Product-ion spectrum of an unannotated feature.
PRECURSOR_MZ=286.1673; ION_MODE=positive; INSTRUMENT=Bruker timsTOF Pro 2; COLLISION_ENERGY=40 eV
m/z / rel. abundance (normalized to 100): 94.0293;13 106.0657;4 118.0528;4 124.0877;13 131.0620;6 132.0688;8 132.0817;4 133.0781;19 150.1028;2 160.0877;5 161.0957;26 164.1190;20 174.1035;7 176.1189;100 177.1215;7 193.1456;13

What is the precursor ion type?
[M+H]+
Write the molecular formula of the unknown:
C15H19N5O
Which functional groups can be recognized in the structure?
amide; aniline nitrogen; pyrrolidine
Identify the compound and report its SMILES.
CN(C)c1ccc(C2CCCN2C(=O)c2cc[nH]c2)nn1
